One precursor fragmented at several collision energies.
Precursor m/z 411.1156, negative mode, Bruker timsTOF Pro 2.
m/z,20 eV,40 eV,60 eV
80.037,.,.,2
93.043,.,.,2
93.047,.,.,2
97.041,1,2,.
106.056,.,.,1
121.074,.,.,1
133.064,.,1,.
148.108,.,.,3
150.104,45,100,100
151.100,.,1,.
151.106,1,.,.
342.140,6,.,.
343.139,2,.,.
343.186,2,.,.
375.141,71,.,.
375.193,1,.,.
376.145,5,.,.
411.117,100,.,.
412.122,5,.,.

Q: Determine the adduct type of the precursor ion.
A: [M+Cl]-
Q: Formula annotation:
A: C19H22ClFN4O
Q: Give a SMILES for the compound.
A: O=C(NCC1(c2ccc(F)cc2Cl)CC1)N1CCCC(c2ncc[nH]2)C1
